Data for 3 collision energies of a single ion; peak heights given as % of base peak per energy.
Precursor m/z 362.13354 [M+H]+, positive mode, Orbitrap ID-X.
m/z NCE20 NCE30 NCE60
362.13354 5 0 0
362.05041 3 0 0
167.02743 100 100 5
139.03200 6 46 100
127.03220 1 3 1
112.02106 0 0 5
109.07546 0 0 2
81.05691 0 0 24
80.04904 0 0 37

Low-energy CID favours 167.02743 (C7H7N2OS+), whereas high-energy CID favours 139.03200 (C6H7N2S+).
Question: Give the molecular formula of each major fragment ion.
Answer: 167.02743 C7H7N2OS+, 139.03200 C6H7N2S+
Question: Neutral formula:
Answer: C21H19N3OS
Question: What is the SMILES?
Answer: Cc1ccnc(SCC(=O)N2c3ccccc3CCc3ccccc32)n1
